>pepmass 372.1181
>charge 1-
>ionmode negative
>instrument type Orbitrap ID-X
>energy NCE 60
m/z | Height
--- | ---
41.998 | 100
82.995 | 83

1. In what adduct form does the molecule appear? [M-H]-
2. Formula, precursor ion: C19H19FN3O2S-
3. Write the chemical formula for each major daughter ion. 41.998 CNO-
4. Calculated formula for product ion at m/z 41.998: CNO-
5. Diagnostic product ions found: 41.998 = cyanate
6. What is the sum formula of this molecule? C19H20FN3O2S
7. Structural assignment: N(C(=O)c1cccs1)C1CC2CC1N(C(=O)NCc1cccc(F)c1)C2
8. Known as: N-[(3-FLUOROPHENYL)METHYL]-6-(THIOPHENE-2-AMIDO)-2-AZABICYCLO[2.2.1]HEPTANE-2-CARBOXAMIDE
